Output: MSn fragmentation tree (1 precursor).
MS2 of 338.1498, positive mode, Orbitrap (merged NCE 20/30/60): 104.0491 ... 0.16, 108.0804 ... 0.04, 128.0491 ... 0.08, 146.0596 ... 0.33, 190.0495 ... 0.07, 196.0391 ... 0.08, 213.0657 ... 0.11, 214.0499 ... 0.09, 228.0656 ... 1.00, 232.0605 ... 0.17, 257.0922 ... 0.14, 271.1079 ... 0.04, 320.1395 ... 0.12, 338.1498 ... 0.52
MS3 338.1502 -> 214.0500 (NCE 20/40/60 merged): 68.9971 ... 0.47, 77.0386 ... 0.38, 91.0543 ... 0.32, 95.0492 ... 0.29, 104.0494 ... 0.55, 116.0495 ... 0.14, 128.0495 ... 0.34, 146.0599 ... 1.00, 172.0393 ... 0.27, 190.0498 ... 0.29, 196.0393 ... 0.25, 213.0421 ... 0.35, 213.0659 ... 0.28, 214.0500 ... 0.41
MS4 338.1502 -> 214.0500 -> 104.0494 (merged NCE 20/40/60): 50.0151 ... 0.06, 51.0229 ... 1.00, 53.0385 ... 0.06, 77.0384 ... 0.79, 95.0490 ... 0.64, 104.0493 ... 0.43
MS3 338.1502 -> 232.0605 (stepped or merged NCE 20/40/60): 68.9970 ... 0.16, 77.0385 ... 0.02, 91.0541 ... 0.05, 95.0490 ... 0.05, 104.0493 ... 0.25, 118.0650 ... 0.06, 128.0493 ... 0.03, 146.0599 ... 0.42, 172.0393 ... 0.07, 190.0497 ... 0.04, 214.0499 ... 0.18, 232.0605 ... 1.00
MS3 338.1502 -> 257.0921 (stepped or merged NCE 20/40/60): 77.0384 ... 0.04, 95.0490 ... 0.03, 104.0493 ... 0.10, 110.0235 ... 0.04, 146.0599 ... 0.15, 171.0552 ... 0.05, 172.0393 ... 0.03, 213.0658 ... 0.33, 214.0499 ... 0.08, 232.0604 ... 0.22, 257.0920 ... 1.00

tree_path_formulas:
C19H20N3O3+ -(C7H12N2)-> C12H8NO3+
C19H20N3O3+ -(C5H7N)-> C14H13N2O3+
1. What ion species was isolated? [M+H]+
2. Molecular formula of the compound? C19H19N3O3
3. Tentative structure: COc1cc(=O)n(-c2ccccc2)cc1C(=O)NCCn1cccc1
